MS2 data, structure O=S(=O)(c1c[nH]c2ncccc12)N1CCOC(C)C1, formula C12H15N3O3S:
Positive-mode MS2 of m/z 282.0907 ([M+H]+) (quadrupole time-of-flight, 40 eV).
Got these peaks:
m/z          rel_int
=========================
91.042       49
92.049       59
100.076      95
118.053      999
119.060      558
133.040      64
135.056      336
183.022      57
CCS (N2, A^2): 166.3
